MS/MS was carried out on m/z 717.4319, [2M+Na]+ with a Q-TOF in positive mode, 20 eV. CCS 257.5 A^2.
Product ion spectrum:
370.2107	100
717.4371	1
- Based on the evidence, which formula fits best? C19H29N3O3
- Give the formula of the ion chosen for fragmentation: C38H58N6NaO6+
- Annotate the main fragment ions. 370.2107 C19H29N3NaO3+
